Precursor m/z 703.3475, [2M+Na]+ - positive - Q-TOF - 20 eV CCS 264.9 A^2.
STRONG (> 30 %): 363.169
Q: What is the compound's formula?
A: C20H24N2O3
Q: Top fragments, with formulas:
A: 363.169 C20H24N2NaO3+
